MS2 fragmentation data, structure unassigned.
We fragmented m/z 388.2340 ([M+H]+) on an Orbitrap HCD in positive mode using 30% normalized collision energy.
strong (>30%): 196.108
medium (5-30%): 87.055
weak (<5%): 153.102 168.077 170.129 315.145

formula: C20H29N5O3
groups: amide; urea; benzene ring; piperidine
smiles: N(C(=O)N1CCC(N2CCNC2=O)CC1)c1cccc(C(=O)NC(C)(C)C)c1
